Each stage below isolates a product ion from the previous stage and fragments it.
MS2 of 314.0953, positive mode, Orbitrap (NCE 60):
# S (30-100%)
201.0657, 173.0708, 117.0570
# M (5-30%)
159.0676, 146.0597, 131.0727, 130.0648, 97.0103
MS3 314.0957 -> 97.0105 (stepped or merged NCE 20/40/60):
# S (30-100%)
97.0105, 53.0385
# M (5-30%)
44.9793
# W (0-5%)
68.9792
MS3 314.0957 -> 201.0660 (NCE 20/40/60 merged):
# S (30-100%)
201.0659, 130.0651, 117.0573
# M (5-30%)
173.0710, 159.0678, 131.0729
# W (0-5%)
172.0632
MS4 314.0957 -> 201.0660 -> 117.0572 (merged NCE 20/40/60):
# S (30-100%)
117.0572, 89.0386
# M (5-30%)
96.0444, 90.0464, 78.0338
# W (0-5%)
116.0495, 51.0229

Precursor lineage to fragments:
C16H16N3O2S+ -(C11H11N3O2)-> C5H5S+
C16H16N3O2S+ -(C5H7NS)-> C11H9N2O2+ -(C3H2NO2)-> C8H7N+
adduct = [M+H]+
formula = C16H15N3O2S
smiles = O=C(NCc1ccnc(-c2ccco2)c1)NCc1cccs1
